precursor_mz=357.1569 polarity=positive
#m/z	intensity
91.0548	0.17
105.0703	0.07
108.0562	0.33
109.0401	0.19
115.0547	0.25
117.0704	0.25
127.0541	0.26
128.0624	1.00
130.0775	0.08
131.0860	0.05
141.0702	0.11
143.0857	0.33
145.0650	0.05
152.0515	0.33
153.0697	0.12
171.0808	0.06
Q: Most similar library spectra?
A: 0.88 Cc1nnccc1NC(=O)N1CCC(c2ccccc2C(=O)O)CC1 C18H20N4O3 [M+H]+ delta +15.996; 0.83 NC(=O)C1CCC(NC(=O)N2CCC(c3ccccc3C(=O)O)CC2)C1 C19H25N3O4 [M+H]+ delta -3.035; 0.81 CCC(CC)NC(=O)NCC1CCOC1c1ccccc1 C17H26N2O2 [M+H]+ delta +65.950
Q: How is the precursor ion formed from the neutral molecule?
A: [M+H]+
Q: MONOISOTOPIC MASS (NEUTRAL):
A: 356.1485
Q: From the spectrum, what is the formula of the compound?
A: C18H20N4O4
Q: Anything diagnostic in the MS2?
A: 91.0548 = benzyl/tropylium
Q: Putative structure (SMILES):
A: COc1nccc(NC(=O)N2CCC(c3ccccc3C(=O)O)CC2)n1
Q: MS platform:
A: Bruker timsTOF Pro 2
Q: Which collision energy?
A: 60 eV
